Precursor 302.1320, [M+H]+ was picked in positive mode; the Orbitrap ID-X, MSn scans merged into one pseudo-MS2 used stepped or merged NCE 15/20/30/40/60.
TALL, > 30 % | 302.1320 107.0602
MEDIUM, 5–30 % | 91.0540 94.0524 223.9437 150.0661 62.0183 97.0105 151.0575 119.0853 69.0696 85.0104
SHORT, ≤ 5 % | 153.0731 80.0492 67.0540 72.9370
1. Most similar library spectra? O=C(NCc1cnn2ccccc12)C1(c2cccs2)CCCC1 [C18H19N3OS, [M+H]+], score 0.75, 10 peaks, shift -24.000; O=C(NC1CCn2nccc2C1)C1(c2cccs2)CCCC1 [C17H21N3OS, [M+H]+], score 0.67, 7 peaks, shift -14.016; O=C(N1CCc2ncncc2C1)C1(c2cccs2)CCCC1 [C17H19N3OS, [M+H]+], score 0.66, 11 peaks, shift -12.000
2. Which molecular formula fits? C16H19N3OS
3. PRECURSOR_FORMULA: C16H20N3OS+
4. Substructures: amide; thiophene; pyrimidine
5. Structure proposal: O=C(NCCc1cncnc1)C1(c2cccs2)CCCC1
